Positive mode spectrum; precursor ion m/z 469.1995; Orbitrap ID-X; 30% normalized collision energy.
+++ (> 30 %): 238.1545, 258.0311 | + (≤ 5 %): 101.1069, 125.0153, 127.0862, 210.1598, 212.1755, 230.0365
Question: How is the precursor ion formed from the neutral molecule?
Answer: [M+H]+
Question: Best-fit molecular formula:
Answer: C25H29ClN4O3
Question: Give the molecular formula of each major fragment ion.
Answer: 258.0311 C14H9ClNO2+, 238.1545 C12H20N3O2+, 212.1755 C11H22N3O+, 127.0862 C6H11N2O+, 101.1069 C5H13N2+
Question: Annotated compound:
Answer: 1-(1-{4-[(4-CHLOROPHENYL)METHYL]-4H-FURO[3,2-B]PYRROLE-5-CARBONYL}PIPERIDINE-4-CARBONYL)-4-METHYLPIPERAZINE
Question: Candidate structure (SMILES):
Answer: CN1CCN(C(=O)C2CCN(C(=O)c3cc4occc4n3Cc3ccc(Cl)cc3)CC2)CC1
